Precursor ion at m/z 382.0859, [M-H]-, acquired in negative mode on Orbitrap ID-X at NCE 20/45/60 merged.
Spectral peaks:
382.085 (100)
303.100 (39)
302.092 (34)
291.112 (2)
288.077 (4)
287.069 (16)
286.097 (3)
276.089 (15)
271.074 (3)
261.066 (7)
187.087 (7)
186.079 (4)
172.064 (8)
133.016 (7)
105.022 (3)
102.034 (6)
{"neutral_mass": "383.0940", "precursor_ion": "C19H16N3O4S-", "fragments": "187.087 C11H11N2O-; 102.034 C7H4N-", "formula": "C19H17N3O4S", "rdbe": "13", "class": "Quinolones and derivatives", "groups": "methoxy; aniline nitrogen; nitrile; sulfonamide; benzene ring; pyridine", "name": "NI-57", "smiles": "COc1cc(C#N)ccc1S(=O)(=O)Nc1ccc2c(c1)cc(C)c(=O)n2C"}
